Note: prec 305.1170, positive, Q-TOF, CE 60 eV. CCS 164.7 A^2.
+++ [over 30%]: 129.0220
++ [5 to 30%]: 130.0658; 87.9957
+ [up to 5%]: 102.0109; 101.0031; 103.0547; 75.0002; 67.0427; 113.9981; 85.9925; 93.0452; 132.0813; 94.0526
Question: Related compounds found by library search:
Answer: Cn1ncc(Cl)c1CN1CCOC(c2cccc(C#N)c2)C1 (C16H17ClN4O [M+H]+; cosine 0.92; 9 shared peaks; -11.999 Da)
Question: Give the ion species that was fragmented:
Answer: [M+H]+
Question: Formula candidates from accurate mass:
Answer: C15H17ClN4O (+2.1 ppm), C10H22FO7P (+3.3 ppm), C17H17FO4 (-4.5 ppm), C14H18F2O5 (-8.2 ppm); 53 CHNOPSFCl formulas within 10 ppm
Question: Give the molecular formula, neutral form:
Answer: C15H17ClN4O
Question: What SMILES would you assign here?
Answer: c12ccccc1CN(Cc1c(Cl)cnn1C)C(C(N)=O)C2
